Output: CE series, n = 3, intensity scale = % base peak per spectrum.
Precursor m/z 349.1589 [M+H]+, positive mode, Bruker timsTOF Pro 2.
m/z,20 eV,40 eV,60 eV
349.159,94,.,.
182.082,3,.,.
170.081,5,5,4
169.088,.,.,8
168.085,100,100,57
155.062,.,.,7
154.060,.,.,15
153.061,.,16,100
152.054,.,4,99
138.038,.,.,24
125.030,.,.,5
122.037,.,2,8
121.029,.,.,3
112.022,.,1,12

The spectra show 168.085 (C9H14NS+) as the strongest signal at low energy, with 153.061 (C8H11NS+) taking its place at high energy.
Fragment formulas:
168.085 C9H14NS+; 153.061 C8H11NS+; 152.054 C8H10NS+; 138.038 C7H8NS+; 112.022 C5H6NS+
Molecular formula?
C18H24N2O3S
Write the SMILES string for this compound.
COc1ccccc1OCC(=O)NC(C)c1nc(C(C)(C)C)cs1
